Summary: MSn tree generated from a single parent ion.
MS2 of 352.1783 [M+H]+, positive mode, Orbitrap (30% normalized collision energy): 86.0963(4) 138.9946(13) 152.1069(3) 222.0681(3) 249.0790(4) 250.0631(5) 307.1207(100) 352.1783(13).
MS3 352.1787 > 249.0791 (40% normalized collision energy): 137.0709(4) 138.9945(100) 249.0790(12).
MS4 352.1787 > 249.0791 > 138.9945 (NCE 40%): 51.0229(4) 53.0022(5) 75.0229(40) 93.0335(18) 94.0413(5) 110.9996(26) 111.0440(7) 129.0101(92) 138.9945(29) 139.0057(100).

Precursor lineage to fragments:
C18H27ClN3O2+ -(C5H13NO)-> C13H14ClN2O+ -(C6H10N2)-> C7H4ClO+
Formula	C18H26ClN3O2
Smiles	CN(C)CCCNC(=O)C1CCN(C(=O)c2ccccc2Cl)CC1
